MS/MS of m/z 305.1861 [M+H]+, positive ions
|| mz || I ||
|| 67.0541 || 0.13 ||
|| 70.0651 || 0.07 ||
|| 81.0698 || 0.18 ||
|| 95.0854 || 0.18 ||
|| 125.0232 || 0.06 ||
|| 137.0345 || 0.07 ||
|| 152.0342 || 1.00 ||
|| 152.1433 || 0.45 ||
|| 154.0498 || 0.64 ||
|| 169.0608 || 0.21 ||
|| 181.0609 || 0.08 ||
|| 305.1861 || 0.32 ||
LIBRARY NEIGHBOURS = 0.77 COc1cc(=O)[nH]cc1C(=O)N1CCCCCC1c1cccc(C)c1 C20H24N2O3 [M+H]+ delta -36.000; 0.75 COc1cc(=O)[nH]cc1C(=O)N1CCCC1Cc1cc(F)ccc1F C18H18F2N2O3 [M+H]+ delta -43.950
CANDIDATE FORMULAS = C17H24N2O3 (+0.4 ppm), C15H26F2N2S (+1.1 ppm), C11H25N6O2P (+3.8 ppm), C12H24F4N2O2 (+4.7 ppm); 7 CHNOPSFCl formulas within 5 ppm
FORMULA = C17H24N2O3
FRAGMENTS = 169.0608 C7H9N2O3+; 154.0498 C7H8NO3+; 152.1433 C10H18N+; 152.0342 C7H6NO3+; 95.0854 C7H11+
RDBE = 7
SMILES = COc1cc(=O)[nH]cc1C(=O)N1CCCC1C1CCCCC1
INSTRUMENT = Orbitrap ID-X
COLLISION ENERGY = 45% (normalized)
